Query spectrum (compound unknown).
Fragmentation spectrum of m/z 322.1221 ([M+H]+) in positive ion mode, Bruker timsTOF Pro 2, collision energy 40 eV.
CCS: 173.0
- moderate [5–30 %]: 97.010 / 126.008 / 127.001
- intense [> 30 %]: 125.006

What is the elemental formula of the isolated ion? C15H20N3O3S+
What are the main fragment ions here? 125.006 C6H5OS+; 97.010 C5H5S+
Which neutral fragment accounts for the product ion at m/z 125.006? C9H15N3O2
Elemental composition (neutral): C15H19N3O3S
rdbe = 8
Q: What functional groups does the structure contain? amide, thiophene
Can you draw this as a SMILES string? o1nc(C)nc1C(NC(=O)c1cscc1C)C1CCOCC1
